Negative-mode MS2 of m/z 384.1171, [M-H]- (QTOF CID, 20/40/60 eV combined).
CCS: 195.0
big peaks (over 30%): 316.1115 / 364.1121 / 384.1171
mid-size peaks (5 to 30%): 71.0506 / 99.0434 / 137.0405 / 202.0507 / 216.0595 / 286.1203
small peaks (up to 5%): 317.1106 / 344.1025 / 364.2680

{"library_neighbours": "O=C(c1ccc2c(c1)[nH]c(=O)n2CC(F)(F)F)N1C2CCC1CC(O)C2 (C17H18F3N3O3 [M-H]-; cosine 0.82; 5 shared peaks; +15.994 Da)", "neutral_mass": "385.1249", "candidate_formulas": "C13H22F6NO3P (+0.6 ppm), C17H18F3N3O4 (-1.5 ppm), C15H20FN5O4S (+6.2 ppm); 123 CHNOPSFCl formulas within 10 ppm", "formula": "C17H18F3N3O4", "fragments": "364.1121 C17H16F2N3O4-, 344.1025 C17H15FN3O4-, 71.0506 C4H7O-", "smiles": "O=c1[nH]c2cc(C(=O)N3CCOC(C4(O)CC4)C3)ccc2n1CC(F)(F)F"}
